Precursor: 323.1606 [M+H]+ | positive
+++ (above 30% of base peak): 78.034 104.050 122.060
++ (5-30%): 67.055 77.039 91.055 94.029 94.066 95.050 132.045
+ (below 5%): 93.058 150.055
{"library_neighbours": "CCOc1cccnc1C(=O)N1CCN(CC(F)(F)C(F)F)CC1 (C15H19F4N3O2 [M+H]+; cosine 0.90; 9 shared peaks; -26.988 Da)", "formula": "C16H22N2O5", "rdbe": "7", "smiles": "CCOc1cccnc1C(=O)NCC(C(=O)O)C1CCOCC1", "instrument": "Bruker timsTOF Pro 2", "collision_energy": "60 eV", "ccs": "175.6"}
